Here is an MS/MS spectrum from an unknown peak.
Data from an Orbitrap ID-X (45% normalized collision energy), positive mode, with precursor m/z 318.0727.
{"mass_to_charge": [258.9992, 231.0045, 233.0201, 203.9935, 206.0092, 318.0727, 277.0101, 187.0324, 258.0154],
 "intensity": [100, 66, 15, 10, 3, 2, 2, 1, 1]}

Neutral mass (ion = [M+H]+): 318.0727 - 1.0073 = 317.0654 Da.
Candidates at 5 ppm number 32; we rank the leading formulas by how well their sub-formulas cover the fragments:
C15H15N3OS2 -0.7 ppm, 99%
C9H14F3N3O4S -0.9 ppm, 99%
C8H17Cl2N5O4 -1.1 ppm, 98%
Candidate C15H15N3OS2 preferred (-0.7 ppm, RDBE 10); candidates such as C9H14F3N3O4S achieve the same coverage only with more heteroatom kinds.
Going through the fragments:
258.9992 C12H7N2OS2+, loss of C3H9N
233.0201 C11H9N2S2+, loss of C4H7NO
231.0045 C11H7N2S2+, loss of C4H9NO
These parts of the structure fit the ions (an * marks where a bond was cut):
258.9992 *C(=O)c1sc2nc(-c3cccs3)ccc2c1N
233.0201 *c1sc2nc(-c3cccs3)ccc2c1N
231.0045 *c1sc2nc(-c3cccs3)ccc2c1N
Correct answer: CC(C)NC(=O)c1sc2nc(-c3cccs3)ccc2c1N with formula C15H15N3OS2
